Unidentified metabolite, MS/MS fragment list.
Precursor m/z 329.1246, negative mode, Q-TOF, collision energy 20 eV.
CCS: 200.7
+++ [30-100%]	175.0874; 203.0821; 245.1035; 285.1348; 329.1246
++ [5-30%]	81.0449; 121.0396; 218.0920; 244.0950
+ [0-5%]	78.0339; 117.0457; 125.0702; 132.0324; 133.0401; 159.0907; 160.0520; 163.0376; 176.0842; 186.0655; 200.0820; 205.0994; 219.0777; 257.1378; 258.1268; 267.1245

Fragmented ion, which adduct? [M-H]-
Which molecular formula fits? C16H18N4O4
Structure, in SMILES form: CC(C)C(NC(=O)c1cncc(C(=O)O)c1)c1nc(C2CC2)no1
Proper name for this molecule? 5-{[1-(3-cyclopropyl-1,2,4-oxadiazol-5-yl)-2-methylpropyl]carbamoyl}pyridine-3-carboxylic acid
